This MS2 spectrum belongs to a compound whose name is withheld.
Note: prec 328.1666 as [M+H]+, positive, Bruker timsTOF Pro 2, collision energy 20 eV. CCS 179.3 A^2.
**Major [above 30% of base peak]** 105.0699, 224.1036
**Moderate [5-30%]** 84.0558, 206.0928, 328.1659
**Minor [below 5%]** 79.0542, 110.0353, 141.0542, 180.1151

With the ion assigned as [M+H]+, the free molecule has mass 328.1666 - 1.0073 = 327.1593.
Against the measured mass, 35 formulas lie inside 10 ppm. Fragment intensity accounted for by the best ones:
C15H22FN3O4 -0.3 ppm, 100%
C11H21N9OS +1.1 ppm, 100%
C16H26NO4P -1.9 ppm, 100%
C18H21N3O3 +3.2 ppm, 100%
Candidate C18H21N3O3 preferred (+3.2 ppm, RDBE 10); candidates such as C15H22FN3O4 achieve the same coverage only with more heteroatom kinds.
Candidate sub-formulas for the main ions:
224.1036 C10H14N3O3+, loss of C8H8
206.0928 C10H12N3O2+, loss of C8H10O
105.0699 C8H9+, loss of C10H13N3O3
84.0558 C3H6N3+, loss of C15H16O3
Bond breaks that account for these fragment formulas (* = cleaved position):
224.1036 *n1ccc(NC(=O)C2(C(=O)O)CCCC2)n1
206.0928 *C(=O)C1(C(=O)Nc2ccn(*)n2)CCCC1
105.0699 *C(C)c1ccccc1
84.0558 *Nc1ccn(*)n1
We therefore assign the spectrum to CC(c1ccccc1)n1ccc(NC(=O)C2(C(=O)O)CCCC2)n1, a compound of formula C18H21N3O3.
